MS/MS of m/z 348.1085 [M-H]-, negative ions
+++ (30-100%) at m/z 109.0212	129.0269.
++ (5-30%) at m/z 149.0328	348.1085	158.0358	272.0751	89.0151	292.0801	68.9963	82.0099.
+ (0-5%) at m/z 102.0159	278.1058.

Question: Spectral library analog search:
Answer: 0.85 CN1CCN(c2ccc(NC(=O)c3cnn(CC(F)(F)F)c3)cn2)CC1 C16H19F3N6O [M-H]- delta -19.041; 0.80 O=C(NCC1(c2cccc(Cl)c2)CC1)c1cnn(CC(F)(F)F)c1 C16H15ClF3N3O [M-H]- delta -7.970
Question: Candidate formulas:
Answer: C13H23F4NOS2 (+0.2 ppm), C11H26ClFN3O2PS (+0.5 ppm), C11H20N5O6P (+1.9 ppm), C16H14F3N5O (+2.1 ppm), C13H15N7O5 (+6.6 ppm); 77 CHNOPSFCl formulas within 10 ppm
Question: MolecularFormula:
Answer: C16H14F3N5O
Question: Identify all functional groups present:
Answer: amide, benzene ring, imidazole, pyrazole, trifluoromethyl
Question: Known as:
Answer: N-(1-cyclopropyl-1H-1,3-benzodiazol-2-yl)-1-(2,2,2-trifluoroethyl)-1H-pyrazole-3-carboxamide
Question: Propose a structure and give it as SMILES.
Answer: O=C(Nc1nc2ccccc2n1C1CC1)c1ccn(CC(F)(F)F)n1
Question: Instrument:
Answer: Bruker timsTOF Pro 2
Question: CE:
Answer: 40 eV
Question: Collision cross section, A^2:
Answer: 181.8
